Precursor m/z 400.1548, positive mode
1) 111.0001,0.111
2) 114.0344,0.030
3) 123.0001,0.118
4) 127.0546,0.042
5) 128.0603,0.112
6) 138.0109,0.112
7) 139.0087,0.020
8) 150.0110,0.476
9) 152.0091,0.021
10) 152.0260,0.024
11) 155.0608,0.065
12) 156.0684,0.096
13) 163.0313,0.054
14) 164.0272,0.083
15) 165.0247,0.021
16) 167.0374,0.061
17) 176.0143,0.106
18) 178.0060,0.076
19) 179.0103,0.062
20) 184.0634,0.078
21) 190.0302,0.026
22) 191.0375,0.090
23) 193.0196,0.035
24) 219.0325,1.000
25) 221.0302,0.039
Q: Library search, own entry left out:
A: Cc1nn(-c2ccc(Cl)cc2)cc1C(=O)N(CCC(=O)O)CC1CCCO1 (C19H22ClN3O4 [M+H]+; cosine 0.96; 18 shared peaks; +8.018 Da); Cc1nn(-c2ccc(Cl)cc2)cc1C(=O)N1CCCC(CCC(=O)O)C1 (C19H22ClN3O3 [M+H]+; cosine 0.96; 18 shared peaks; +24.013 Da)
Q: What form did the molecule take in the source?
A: [M+H]+
Q: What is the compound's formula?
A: C20H22ClN5O2
Q: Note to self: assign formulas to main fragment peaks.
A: 219.0325 C11H8ClN2O+; 156.0684 C10H8N2+; 111.0001 C6H4Cl+
Q: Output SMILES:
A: Cc1cc(CN2CCN(C(=O)c3cn(-c4ccc(Cl)cc4)nc3C)CC2)no1
Q: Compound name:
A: 1-[1-(4-chlorophenyl)-3-methyl-1H-pyrazole-4-carbonyl]-4-[(5-methyl-1,2-oxazol-3-yl)methyl]piperazine
Q: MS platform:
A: Bruker timsTOF Pro 2
Q: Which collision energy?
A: 60 eV
Q: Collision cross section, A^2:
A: 208.9
